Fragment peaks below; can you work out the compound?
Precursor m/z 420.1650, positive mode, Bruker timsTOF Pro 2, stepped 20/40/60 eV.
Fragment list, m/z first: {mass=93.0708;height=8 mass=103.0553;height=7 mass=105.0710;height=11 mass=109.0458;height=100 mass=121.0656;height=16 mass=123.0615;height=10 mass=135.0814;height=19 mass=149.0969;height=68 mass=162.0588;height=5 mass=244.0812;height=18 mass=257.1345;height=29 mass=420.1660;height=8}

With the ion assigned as [M+H]+, the free molecule has mass 420.1650 - 1.0073 = 419.1577.
formula_candidates=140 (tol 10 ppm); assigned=C22H26FNO4S; error=+2.5 ppm; rdbe=10
Candidate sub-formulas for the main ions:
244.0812 C11H15FNO2S+, loss of C11H12O2
162.0588 C6H12NO2S+, loss of C16H15FO2
109.0458 C7H6F+, loss of C15H21NO4S; fluorobenzyl
The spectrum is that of N-(1,1-dioxo-1lambda6-thiolan-3-yl)-2-(4-ethylphenoxy)-N-[(2-fluorophenyl)methyl]propanamide, C22H26FNO4S, SMILES CCc1ccc(OC(C)C(=O)N(Cc2ccccc2F)C2CCS(=O)(=O)C2)cc1.
